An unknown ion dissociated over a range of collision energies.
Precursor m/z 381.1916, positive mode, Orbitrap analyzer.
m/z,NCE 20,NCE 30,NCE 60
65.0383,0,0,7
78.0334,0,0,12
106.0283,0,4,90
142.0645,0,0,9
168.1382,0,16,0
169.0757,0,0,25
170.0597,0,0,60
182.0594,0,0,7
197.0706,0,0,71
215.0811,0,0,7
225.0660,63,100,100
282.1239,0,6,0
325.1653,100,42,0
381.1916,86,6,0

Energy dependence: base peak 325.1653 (C18H21N4O2+) at low CE -> 225.0660 (C13H9N2O2+) at high CE.
- Ion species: [M+H]+
- Assign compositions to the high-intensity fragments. 325.1653 C18H21N4O2+, 225.0660 C13H9N2O2+, 197.0706 C12H9N2O+, 170.0597 C11H8NO+, 169.0757 C11H9N2+, 106.0283 C6H4NO+, 78.0334 C5H4N+
- Which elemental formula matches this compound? C21H24N4O3
- Structure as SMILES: CCC(=O)N1CCCN(C(=O)c2cccc(NC(=O)c3cccnc3)c2)CC1
